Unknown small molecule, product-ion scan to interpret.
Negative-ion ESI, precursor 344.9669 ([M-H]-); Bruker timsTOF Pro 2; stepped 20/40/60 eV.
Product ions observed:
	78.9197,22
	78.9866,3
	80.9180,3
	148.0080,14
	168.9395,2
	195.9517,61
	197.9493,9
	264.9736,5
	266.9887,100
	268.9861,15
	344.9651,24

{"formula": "C10H11BrN4O3S", "smiles": "CN(CC(=O)Nc1ccc(Br)c(C#N)n1)S(C)(=O)=O"}
